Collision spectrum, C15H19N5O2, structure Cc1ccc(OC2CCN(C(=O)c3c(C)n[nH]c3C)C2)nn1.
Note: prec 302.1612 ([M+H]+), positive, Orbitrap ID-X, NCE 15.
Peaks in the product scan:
above 30% of base peak	192.1131	180.1131	123.0552
5-30%	302.1612	97.0759
below 5%	224.1263	206.0926	163.0866	111.0551	110.0600	96.0443
